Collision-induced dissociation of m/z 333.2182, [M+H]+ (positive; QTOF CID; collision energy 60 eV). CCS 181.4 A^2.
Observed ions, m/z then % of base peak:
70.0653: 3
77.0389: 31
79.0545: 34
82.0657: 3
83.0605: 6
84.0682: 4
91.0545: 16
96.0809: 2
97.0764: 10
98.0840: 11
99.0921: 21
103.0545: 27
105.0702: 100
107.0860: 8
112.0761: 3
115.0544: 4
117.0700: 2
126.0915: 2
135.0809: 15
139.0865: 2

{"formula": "C19H28N2O3", "smiles": "Cc1cc(C)cc(OCC(=O)N2CCN(CC3CCOC3)CC2)c1"}
